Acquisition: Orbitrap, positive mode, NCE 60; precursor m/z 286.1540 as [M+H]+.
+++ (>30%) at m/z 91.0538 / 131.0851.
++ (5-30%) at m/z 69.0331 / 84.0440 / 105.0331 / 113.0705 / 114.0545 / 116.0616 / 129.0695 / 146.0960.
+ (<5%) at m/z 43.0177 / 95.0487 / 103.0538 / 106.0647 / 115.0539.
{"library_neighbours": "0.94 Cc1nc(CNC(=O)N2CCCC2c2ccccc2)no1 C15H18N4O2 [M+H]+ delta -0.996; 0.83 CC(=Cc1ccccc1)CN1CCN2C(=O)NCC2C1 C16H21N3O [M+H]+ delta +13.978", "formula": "C16H19N3O2", "smiles": "o1nc(CNC(=O)N2CCCC2c2ccccc2)cc1C"}
